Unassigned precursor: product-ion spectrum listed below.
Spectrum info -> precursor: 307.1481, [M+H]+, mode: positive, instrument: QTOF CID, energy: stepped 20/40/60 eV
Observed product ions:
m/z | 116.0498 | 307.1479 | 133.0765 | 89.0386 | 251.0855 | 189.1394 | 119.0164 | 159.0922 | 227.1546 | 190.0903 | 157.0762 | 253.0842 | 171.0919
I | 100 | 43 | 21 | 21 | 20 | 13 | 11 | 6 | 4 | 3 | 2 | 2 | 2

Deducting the [M+H]+ adduct from the precursor gives 307.1481 - 1.0073 = 306.1408 Da.
Of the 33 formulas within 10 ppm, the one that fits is C16H22N2O2S (+2.0 ppm, RDBE 7).
With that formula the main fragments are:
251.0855 C12H15N2O2S+, loss of butene (C4H8)
227.1546 C15H19N2+, loss of CH4O2S
189.1394 C12H17N2+, loss of C4H6O2S
159.0922 C10H11N2+, loss of C6H12O2S
133.0765 C8H9N2+, loss of C8H14O2S
119.0164 C4H7O2S+, loss of C12H16N2
116.0498 C8H6N+, loss of C8H17NO2S
89.0386 C7H5+, loss of C9H18N2O2S
The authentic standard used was 2-{[(1,1-dioxo-1lambda6-thiolan-3-yl)(2-methylpropyl)amino]methyl}benzonitrile, C16H22N2O2S, SMILES CC(C)CN(Cc1ccccc1C#N)C1CCS(=O)(=O)C1.
